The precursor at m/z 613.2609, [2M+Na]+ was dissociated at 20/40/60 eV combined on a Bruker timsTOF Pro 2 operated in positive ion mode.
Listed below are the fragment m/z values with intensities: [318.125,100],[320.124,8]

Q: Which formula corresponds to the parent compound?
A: C14H21N3O2S
Q: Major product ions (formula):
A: 318.125 C14H21N3NaO2S+
